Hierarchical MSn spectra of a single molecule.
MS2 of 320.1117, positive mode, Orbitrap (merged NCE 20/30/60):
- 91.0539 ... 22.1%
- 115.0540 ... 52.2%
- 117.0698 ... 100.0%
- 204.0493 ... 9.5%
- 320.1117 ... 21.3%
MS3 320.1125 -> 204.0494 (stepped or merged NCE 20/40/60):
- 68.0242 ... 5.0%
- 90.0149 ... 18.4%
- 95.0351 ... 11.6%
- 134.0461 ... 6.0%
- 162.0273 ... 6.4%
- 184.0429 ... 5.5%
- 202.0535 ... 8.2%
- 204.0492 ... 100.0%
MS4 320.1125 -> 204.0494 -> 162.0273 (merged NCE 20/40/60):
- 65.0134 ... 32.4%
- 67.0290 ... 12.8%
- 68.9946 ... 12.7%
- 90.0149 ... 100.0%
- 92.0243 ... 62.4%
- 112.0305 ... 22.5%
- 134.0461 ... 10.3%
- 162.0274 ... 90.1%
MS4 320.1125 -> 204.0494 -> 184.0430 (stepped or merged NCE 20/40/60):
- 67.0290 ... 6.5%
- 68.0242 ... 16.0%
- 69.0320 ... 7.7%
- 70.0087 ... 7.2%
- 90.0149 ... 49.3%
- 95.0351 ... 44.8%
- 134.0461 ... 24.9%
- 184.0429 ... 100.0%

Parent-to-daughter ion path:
C15H13F3N5+ -(C9H8)-> C6H5F3N5+ -(CH2N2)-> C5H3F3N3+
C15H13F3N5+ -(C9H8)-> C6H5F3N5+ -(FH)-> C6H4F2N5+
Adduct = [M+H]+
Formula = C15H12F3N5
Smiles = FC(F)(F)c1cc(NCC2Cc3ccccc32)n2ncnc2n1
